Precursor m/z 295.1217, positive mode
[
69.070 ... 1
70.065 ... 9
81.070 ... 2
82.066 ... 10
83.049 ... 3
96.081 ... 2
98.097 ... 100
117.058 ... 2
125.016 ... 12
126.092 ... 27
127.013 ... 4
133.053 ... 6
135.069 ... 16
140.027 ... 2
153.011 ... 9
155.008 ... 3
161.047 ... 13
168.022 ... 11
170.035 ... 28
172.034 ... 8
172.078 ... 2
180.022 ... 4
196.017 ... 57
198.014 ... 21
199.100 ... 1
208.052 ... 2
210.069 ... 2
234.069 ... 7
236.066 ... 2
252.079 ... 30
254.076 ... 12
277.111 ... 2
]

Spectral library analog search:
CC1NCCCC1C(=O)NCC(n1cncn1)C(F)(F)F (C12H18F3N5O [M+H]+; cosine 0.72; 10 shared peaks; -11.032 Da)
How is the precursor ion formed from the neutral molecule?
[M+H]+
Formula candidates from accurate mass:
C15H19ClN2O2 (+3.1 ppm), C13H15F5N2 (-3.8 ppm), C10H17ClF2N6 (-9.2 ppm), C16H14N4O2 (+9.3 ppm); 32 CHNOPSFCl formulas within 10 ppm
Which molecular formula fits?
C15H19ClN2O2
Interpreted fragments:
252.079 C13H15ClNO2+; 196.017 C9H7ClNO2+; 98.097 C6H12N+
Which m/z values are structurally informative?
125.016 = chlorobenzyl
Number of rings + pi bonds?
7
Which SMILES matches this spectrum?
CC1NCCCC1C(=O)Nc1cc(Cl)cc2c1OCC2
Which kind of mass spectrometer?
Bruker timsTOF Pro 2
Collision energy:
40 eV
CCS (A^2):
175.4
